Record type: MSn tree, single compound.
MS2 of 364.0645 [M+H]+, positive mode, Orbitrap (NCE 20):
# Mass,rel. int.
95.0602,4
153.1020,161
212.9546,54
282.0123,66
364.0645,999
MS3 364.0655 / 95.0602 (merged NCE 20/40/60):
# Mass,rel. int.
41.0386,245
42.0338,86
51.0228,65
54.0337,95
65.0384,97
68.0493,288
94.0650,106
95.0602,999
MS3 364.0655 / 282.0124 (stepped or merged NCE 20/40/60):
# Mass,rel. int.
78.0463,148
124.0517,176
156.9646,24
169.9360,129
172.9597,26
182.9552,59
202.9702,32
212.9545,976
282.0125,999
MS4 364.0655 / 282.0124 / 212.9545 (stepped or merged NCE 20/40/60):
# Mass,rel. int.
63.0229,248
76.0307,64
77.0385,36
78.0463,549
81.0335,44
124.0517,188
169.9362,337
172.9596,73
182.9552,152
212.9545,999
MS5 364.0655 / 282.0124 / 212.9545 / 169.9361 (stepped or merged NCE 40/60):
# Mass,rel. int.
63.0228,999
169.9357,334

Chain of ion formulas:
C16H19BrN3O2+, minus C11H12BrNO2 gives C5H7N2+
C16H19BrN3O2+, minus C4H6N2 gives C12H13BrNO2+, minus C4H7N gives C8H6BrO2+, minus C2H3O gives C6H3BrO+
{"formula": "C16H18BrN3O2", "smiles": "COc1ccc(Br)c(C(=O)N2CC(Cn3cc(C)cn3)C2)c1"}
